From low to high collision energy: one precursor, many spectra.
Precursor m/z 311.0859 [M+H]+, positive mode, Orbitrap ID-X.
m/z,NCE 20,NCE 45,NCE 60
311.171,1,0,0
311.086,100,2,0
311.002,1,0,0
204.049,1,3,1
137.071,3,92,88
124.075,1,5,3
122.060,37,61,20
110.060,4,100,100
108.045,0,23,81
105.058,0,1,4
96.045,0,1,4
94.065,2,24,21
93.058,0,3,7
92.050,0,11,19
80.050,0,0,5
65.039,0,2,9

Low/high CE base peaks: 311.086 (C14H16FN2O3S+) / 110.060 (C6H8NO+).
1. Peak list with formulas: 137.071 C7H9N2O+; 122.060 C7H8NO+; 110.060 C6H8NO+; 108.045 C6H6NO+; 94.065 C6H8N+; 92.050 C6H6N+
2. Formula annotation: C14H15FN2O3S
3. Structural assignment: COc1ncccc1CN(C)S(=O)(=O)c1ccccc1F
4. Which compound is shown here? 2-FLUORO-N-[(2-METHOXYPYRIDIN-3-YL)METHYL]-N-METHYLBENZENE-1-SULFONAMIDE
